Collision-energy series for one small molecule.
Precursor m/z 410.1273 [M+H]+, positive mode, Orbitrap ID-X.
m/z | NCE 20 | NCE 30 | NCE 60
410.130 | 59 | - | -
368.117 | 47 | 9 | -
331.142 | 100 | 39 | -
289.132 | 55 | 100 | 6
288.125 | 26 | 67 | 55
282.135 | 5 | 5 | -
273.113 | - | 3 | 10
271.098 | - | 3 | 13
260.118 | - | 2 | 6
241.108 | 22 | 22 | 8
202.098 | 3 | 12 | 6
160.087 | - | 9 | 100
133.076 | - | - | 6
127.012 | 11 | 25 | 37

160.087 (C9H10N3+) becomes the base peak at high energy, while 331.142 (C19H17N5O+) holds that role at low energy.
1. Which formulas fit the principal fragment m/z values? 368.117 C18H18N5O2S+, 331.142 C19H17N5O+, 288.125 C17H14N5+, 273.113 C17H13N4+, 271.098 C17H11N4+, 241.108 C13H13N4O+, 202.098 C11H12N3O+, 160.087 C9H10N3+
2. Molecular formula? C20H19N5O3S
3. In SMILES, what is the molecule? c1(NS(C)(=O)=O)ccccc1C1=NN(C(C)=O)C(c2cccc3nccnc23)C1
